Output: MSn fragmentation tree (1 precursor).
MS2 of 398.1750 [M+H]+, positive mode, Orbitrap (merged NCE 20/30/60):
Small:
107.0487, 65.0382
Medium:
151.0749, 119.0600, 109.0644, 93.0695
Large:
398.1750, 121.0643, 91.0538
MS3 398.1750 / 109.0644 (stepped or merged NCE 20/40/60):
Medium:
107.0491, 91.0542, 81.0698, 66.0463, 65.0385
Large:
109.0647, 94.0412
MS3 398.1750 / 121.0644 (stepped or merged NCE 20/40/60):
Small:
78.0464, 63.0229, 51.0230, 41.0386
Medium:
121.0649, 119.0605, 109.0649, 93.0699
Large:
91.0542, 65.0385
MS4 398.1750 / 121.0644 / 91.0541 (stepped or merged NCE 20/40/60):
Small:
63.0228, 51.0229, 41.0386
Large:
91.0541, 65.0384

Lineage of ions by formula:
C26H24NO3+, minus C19H15NO2 gives C7H9O+
C26H24NO3+, minus C18H15NO2 gives C8H9O+, minus CH2O gives C7H7+
{"formula": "C26H23NO3", "smiles": "COc1ccccc1Cn1cc(C(=O)c2ccc(C)c(C)c2)c(=O)c2ccccc21"}
